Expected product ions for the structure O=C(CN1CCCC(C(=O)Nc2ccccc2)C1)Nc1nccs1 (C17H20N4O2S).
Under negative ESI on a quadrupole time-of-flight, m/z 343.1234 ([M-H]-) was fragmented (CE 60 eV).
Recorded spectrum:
92.0501 100 C6H6N-
122.0360 43
99.0020 35 C3H3N2S-
97.9945 18 C3H2N2S-
166.0991 17 C8H12N3O-
98.0354 10
215.1186 9 C13H15N2O-
144.0463 3 C9H6NO-
187.1249 3 C12H15N2-
65.0135 3 C3HN2-
146.0608 3 C9H8NO-
81.0331 2 C5H5O-
71.9902 2
CCS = 182.0
